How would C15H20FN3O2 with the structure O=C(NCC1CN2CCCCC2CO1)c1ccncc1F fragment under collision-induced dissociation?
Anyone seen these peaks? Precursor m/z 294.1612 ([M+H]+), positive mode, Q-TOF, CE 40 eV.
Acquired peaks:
# Ion m/z,abundance,ion
98.0968,11,C6H12N+
124.0199,57,C6H3FNO+
126.1283,17,C8H16N+
128.1074,15,C7H14NO+
136.1126,12,C9H14N+
140.1073,8,C8H14NO+
154.1233,100,C9H16NO+
294.1624,14,C15H21FN3O2+
Ion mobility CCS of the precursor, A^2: 171.6
